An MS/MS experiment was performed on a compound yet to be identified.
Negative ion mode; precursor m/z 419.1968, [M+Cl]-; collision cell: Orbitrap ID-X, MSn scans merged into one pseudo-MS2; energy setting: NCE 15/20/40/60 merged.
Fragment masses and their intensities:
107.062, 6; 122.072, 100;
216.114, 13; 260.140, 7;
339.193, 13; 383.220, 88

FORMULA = C20H28N6O2
SMILES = CC1Cc2c(C(=O)N3CCC(n4nnc5c4CCCC5)CC3)n[nH]c2C(C)O1
